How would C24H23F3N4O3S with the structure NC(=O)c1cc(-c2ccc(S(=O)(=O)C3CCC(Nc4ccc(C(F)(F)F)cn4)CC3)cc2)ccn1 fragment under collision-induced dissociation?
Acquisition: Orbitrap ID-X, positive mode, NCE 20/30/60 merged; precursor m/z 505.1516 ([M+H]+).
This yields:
STRONG, >30%: 81.0696 [C6H9+],163.0476 [C6H6F3N2+],236.0378,263.0484 [C12H11N2O3S+]
MEDIUM, 5-30%: 79.0540 [C6H7+],143.0413 [C6H5F2N2+],243.1103 [C12H14F3N2+],245.0381 [C12H9N2O2S+]
